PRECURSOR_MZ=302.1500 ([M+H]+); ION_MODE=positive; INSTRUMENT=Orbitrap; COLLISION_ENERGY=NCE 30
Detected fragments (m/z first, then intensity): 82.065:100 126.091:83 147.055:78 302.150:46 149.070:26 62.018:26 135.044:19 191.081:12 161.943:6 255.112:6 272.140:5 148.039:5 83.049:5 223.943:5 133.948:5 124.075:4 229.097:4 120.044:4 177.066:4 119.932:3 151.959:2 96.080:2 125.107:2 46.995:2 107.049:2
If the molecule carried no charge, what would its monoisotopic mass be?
301.1426
Proposed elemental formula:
C16H19N3O3
How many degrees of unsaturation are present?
9
Key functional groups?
secondary amine; benzene ring; piperidine
Elucidated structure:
c1ccc2c(c1)OCC(c1noc(CC3CCNCC3)n1)O2
